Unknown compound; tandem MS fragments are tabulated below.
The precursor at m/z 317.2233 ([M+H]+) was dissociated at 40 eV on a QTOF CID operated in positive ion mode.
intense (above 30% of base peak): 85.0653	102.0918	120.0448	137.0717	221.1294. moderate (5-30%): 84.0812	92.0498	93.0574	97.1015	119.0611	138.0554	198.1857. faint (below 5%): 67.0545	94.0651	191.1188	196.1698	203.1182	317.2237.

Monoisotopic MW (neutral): 316.2151. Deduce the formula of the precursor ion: C19H29N2O2+. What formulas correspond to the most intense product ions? 221.1294 C12H17N2O2+; 120.0448 C7H6NO+; 102.0918 C5H12NO+. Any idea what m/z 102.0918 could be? C5H12NO+. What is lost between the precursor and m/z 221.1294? C7H12. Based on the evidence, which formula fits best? C19H28N2O2. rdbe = 7. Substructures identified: amide, pyridine. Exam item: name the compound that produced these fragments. N-(4-methylcyclohexyl)-N-[(oxolan-2-yl)methyl]-2-(pyridin-3-yl)acetamide. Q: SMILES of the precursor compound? C1CC(N(CC2CCCO2)C(=O)Cc2cccnc2)CCC1C.
